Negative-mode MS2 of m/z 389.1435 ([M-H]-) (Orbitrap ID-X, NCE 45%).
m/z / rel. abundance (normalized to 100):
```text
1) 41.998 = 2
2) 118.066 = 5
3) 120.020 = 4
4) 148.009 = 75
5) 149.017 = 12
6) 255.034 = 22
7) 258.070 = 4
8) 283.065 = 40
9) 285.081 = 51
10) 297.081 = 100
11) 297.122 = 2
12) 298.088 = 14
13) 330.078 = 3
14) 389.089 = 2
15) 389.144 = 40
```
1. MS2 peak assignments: 298.088 C15H14N4OS-, 297.081 C15H13N4OS-, 285.081 C14H13N4OS-, 283.065 C14H11N4OS-, 255.034 C12H7N4OS-
2. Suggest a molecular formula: C22H22N4OS
3. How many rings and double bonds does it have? 14
4. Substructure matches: benzene ring; pyrazole; thiazole
5. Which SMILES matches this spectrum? CCCc1[nH]n(-c2nc3ccccc3s2)c(=O)c1C=NCCc1ccccc1
6. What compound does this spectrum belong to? 2-(1,3-benzothiazol-2-yl)-4-{[(2-phenylethyl)imino]methyl}-5-propyl-1,2-dihydro-3H-pyrazol-3-one
